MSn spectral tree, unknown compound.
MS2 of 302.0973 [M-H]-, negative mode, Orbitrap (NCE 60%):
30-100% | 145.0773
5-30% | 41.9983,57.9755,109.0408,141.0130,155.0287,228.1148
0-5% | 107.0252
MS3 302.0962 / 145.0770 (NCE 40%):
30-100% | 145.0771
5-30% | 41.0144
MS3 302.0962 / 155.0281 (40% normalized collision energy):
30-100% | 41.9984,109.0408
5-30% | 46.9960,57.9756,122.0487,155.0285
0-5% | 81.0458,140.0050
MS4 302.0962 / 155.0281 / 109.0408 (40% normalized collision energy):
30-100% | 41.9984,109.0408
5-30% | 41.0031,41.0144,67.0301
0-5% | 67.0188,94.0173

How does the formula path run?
C15H16N3O2S-, minus C9H9NO gives C6H7N2OS-, minus CH2S gives C5H5N2O-
Question: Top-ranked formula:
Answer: C15H17N3O2S
Question: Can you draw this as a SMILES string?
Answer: c1(=O)cc(C)[nH]c(SCC(=O)Nc2cc(C)ccc2C)n1
